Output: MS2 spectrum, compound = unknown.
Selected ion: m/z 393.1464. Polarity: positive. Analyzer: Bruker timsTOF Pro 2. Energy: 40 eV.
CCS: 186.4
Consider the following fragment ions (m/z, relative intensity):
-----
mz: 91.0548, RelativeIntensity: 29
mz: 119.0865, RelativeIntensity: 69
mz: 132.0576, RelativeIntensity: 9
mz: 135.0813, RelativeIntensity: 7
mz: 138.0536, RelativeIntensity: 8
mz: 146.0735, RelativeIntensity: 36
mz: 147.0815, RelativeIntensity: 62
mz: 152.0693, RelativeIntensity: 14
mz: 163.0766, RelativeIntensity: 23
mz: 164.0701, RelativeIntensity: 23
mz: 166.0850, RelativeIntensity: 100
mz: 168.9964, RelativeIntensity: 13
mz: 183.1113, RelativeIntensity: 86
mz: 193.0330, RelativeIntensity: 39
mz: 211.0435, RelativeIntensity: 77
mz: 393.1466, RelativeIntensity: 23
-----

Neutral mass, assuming [M+H]+: 393.1464 - 1.0073 = 392.1391 Da.
Got 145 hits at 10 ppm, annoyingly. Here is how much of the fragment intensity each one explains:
C12H21FN8O4S +0.2 ppm, 100%
C16H22F2N2O7 -1.0 ppm, 100%
C13H25N6O4PS -1.1 ppm, 100%
C17H23F3N2O3S +2.5 ppm, 100%
Coverage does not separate C17H23F3N2O3S from C16H22F2N2O7; the formula is C17H23F3N2O3S (+2.5 ppm, RDBE 6).
Working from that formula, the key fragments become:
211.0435 C10H11O3S+, loss of C7H13F3N2
183.1113 C7H14F3N2+, loss of C10H10O3S
168.9964 C7H5O3S+, loss of C10H19F3N2
152.0693 C6H9F3N+, loss of C11H15NO3S
138.0536 C5H7F3N+, loss of C12H17NO3S
In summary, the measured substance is FC(F)(F)CN1CCC(CNS(=O)(=O)c2cccc3c2OC(C)(C)C3)C1, of composition C17H23F3N2O3S.
